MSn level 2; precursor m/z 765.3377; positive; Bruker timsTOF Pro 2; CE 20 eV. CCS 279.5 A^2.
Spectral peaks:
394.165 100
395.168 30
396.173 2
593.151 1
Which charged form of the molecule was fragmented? [2M+Na]+
Monoisotopic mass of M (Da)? 371.1746
So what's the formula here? C22H21N5O
